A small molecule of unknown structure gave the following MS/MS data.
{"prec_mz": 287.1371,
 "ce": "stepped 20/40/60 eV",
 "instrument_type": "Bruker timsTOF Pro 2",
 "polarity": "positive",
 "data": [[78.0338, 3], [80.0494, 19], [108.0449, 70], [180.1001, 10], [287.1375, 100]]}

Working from [M+H]+: M = 287.1371 - 1.0073 = 286.1298 Da.
29 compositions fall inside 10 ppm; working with C14H17F3N2O (+1.8 ppm; RDBE 6).
Which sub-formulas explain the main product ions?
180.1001 C8H13F3N+, loss of C6H5NO
108.0449 C6H6NO+, loss of C8H12F3N
80.0494 C5H6N+, loss of C9H12F3NO
78.0338 C5H4N+, loss of C9H14F3NO
These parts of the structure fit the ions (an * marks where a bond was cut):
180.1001 *N1CCC(C(F)(F)F)C(C)(C)C1
108.0449 *C(=O)c1cccnc1
80.0494 *c1cccnc1
78.0338 *c1cccnc1
These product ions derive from C1CC(C(F)(F)F)C(C)(C)CN1C(=O)c1cccnc1, molecular formula C14H17F3N2O.
